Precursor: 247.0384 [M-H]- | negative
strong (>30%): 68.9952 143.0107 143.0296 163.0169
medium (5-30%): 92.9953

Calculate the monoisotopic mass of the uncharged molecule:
248.0460
Which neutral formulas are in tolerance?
C11H8F4O2 (-1.5 ppm), C7H14ClFO6 (-2.5 ppm), C10H9N4O2P (-2.6 ppm), C14H7F3O (+3.1 ppm), C12H4N6O (+4.1 ppm); 17 CHNOPSFCl formulas within 5 ppm
Formula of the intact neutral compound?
C11H8F4O2
Which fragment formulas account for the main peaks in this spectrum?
163.0169 C7H3F4-, 143.0296 C10H4F-, 143.0107 C7H2F3-, 68.9952 CF3-
SMILES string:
O=C(O)C1(c2cc(F)cc(C(F)(F)F)c2)CC1
Instrument:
Orbitrap ID-X
CE:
NCE 60
